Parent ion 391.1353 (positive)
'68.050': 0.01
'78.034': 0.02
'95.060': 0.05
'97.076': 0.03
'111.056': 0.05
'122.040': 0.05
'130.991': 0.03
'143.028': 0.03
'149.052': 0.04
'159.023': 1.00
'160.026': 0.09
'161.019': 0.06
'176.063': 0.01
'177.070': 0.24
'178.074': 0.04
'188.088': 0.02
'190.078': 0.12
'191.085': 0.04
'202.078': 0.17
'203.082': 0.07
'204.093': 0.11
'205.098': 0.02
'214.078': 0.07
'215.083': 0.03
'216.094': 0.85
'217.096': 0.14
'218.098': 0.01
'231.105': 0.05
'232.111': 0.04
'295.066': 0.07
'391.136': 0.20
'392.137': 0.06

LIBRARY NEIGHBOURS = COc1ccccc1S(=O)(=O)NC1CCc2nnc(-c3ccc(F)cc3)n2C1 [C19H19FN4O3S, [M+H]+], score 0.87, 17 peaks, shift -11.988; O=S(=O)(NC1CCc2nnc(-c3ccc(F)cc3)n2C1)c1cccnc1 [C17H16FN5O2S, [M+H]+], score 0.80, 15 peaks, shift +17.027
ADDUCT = [M+H]+
FORMULA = C17H19FN6O2S
PRECURSOR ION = C17H20FN6O2S+
FRAGMENTS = 216.094 C12H11FN3+; 214.078 C12H9FN3+; 204.093 C11H11FN3+; 202.078 C11H9FN3+; 190.078 C10H9FN3+
SMILES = CCn1cc(S(=O)(=O)NC2CCc3nnc(-c4ccc(F)cc4)n3C2)cn1
INSTRUMENT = Bruker timsTOF Pro 2
COLLISION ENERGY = 40 eV
CCS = 190.6
